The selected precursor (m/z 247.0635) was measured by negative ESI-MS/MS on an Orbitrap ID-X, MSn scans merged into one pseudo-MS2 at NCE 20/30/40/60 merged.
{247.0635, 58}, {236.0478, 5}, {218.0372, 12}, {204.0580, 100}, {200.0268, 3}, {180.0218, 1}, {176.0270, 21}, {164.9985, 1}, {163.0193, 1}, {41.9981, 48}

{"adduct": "[M-H]-", "candidate_formulas": "C11H17FOS2 (+1.2 ppm), C13H13ClN2O (-3.5 ppm), C14H8N4O (+3.9 ppm); 12 CHNOPSFCl formulas within 5 ppm", "formula": "C13H13ClN2O", "fragments": "218.0372 C12H9ClNO-, 204.0580 C12H11ClN-, 176.0270 C10H7ClN-, 41.9981 CNO-", "rdbe": "8", "smiles": "NC(=O)C1CCCc2c1[nH]c1ccc(Cl)cc21"}
